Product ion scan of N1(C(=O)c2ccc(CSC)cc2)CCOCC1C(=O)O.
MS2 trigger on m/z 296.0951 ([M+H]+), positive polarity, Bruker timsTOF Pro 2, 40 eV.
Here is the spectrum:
high, >30%: 118.0420 165.0377
mid, 5-30%: 89.0388 90.0469 137.0425
low, <5%: 167.0332
